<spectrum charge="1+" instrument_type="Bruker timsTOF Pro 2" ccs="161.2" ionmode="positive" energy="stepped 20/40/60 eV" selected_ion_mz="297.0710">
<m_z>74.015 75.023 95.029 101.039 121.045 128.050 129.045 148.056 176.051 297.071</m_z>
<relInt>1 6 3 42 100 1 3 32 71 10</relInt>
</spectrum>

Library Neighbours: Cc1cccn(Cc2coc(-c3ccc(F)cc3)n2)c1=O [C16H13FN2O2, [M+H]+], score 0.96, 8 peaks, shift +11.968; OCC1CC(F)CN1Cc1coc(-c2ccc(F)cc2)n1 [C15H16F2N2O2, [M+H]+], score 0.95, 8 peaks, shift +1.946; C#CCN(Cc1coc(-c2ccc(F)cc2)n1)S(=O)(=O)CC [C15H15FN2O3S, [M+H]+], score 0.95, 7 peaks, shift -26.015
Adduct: [M+H]+
Neutral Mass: 296.0631
Candidate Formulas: C13H13FN2O3S (+2.1 ppm), C24H8 (+3.8 ppm), C14H6F2N6 (+5.1 ppm), C7H15F3N2O5S (-5.6 ppm); 58 CHNOPSFCl formulas within 10 ppm
Formula: C13H13FN2O3S
Smiles: O=S1(=O)CCCN1Cc1coc(-c2cccc(F)c2)n1
